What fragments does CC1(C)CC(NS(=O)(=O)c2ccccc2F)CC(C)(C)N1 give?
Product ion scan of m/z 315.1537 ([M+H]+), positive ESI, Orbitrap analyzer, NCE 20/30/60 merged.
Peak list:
MZ = [55.0540, 58.0649, 81.0695, 82.0648, 83.0726, 113.0394, 123.0349, 123.1166, 140.1433, 158.9908, 242.0649, 315.1539]
y = [3, 100, 6, 2, 13, 2, 10, 10, 22, 16, 35, 71]
